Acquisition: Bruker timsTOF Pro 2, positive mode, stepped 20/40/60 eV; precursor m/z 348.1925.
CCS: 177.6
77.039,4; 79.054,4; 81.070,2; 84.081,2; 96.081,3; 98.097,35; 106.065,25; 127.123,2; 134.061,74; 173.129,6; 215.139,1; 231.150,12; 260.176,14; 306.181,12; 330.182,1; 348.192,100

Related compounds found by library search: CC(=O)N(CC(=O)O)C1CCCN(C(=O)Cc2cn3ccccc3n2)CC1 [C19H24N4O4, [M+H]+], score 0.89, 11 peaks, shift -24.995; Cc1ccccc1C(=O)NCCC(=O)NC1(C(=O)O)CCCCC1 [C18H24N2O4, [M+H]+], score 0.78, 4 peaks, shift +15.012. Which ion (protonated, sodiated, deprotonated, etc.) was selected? [M+H]+. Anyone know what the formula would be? C18H25N3O4. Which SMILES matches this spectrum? CC(=O)N(CC(=O)O)C1CCCN(C(=O)Cc2ccc(C)nc2)CC1.
